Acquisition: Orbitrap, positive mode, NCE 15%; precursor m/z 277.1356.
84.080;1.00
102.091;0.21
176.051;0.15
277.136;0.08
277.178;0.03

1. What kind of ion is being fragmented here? [M+H]+
2. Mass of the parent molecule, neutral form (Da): 276.1274
3. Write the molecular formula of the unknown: C15H17FN2O2
4. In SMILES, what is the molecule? c1(F)cc(C)c2cc(C(=O)NC3(CCO)CC3)[nH]c2c1
